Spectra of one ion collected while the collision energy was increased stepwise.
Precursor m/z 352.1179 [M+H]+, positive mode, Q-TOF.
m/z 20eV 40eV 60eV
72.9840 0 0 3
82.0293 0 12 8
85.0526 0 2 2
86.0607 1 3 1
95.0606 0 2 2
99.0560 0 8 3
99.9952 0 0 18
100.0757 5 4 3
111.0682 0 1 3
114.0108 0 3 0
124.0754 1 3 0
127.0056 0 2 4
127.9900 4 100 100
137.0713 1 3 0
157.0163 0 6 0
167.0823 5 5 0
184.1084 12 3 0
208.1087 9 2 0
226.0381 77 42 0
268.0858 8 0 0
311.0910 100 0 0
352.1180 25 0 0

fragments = 226.0381 C9H9ClN3O2+, 184.1084 C8H14N3O2+, 127.9900 C5H3ClNO+, 99.9952 C4H3ClN+, 82.0293 C4H4NO+
formula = C15H18ClN5O3
smiles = n1oc(C2COCCN2C2CN(C(=O)c3cc(Cl)c[nH]3)C2)nc1C
